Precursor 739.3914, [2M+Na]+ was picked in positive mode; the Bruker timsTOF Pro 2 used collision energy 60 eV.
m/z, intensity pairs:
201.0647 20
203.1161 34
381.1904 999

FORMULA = C19H26N4O3
GROUPS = amide, methoxy, pyridine, imidazole
SMILES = COc1c(C)cnc(CN(C)C(=O)C2CCCOC2c2ncc[nH]2)c1C
NAME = (2R,3R)-2-(1H-imidazol-2-yl)-N-[(4-methoxy-3,5-dimethylpyridin-2-yl)methyl]-N-methyloxane-3-carboxamide
